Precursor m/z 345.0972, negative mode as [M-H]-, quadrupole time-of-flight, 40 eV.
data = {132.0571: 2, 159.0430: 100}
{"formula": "C17H13F3N4O", "fragments": "159.0430 C8H6F3-", "rdbe": "12", "smiles": "O=C(Cc1ccccc1C(F)(F)F)Nc1cccc(-n2cnnc2)c1"}
